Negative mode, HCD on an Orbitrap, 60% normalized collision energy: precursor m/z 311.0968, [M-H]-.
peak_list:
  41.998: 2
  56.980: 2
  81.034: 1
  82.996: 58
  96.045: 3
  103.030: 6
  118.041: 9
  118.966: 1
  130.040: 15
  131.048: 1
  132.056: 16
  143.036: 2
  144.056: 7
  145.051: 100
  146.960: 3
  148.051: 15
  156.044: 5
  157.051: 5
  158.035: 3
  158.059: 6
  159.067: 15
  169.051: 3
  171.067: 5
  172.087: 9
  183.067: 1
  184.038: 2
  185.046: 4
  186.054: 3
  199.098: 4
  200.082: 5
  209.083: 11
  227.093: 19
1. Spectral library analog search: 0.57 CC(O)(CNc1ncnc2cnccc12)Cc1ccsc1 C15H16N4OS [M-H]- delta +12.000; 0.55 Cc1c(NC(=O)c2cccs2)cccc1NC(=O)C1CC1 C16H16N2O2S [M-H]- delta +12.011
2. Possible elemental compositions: C15H18ClFN2O2 (0.0 ppm), C8H17F5N4OS (-0.8 ppm), C16H16N4OS (-1.3 ppm), C8H18ClFN8S (-2.2 ppm), C15H20O5S (+3.0 ppm); 24 CHNOPSFCl formulas within 5 ppm
3. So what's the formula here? C16H16N4OS
4. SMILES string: OC(CNc1ncnc2ncccc12)(c1cccs1)C1CC1
